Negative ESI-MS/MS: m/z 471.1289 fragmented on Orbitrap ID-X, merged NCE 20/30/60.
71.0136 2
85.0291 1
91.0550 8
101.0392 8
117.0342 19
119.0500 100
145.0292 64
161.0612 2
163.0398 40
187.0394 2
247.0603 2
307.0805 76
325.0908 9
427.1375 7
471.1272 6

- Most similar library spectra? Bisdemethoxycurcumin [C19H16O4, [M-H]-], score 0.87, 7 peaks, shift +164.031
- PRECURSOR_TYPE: [M-H]-
- Which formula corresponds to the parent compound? C24H24O10
- Annotated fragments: 307.0805 C15H15O7-, 163.0398 C9H7O3-, 145.0292 C9H5O2-, 119.0500 C8H7O-, 117.0342 C8H5O-
- What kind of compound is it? Lipids and lipid-like molecules > Fatty Acyls > Fatty acyl glycosides
- SMILES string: O=C(C=Cc1ccc(O)cc1)OCC1OC(OC(=Cc2ccccc2)C(=O)O)C(O)C(O)C1O
